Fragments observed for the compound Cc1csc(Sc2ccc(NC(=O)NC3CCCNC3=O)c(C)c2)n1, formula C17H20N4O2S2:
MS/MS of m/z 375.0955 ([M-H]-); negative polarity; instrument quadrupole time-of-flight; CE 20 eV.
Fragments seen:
113.072 28 C5H9N2O-
139.051 100 C6H7N2O2-
235.037 89 C11H11N2S2-
375.096 15 C17H19N4O2S2-
Collision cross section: 200.0
